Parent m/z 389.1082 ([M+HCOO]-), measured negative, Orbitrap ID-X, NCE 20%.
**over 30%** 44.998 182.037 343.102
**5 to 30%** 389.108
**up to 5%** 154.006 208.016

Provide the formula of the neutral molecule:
C16H19ClF2N2O2
Major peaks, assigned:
343.102 C16H18ClF2N2O2-, 182.037 C9H9ClNO-
Structure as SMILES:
O=C(NC1CCC(F)(F)CC1)NC1CCOc2c(Cl)cccc21
